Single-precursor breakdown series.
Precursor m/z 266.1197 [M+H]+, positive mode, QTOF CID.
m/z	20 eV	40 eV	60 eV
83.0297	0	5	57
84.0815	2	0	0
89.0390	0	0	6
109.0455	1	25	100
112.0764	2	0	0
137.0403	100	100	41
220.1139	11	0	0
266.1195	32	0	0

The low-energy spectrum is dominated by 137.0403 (C8H6FO+), the high-energy spectrum by 109.0455 (C7H6F+).
Fragments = 220.1139 C13H15FNO+, 137.0403 C8H6FO+, 109.0455 C7H6F+
Formula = C14H16FNO3
Smiles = Cc1ccc(C(=O)N2CCC(C)(C(=O)O)C2)c(F)c1
